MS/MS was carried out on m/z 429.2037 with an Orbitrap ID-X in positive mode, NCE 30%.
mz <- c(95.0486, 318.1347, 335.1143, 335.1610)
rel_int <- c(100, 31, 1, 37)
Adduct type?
[M+H]+
Formula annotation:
C24H24N6O2
State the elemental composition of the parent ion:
C24H25N6O2+
Which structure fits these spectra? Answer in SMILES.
Cc1ccc(CNC(=O)CCc2nnc3c4cc(-c5ccc(C)c(C)c5)nn4ccn23)o1
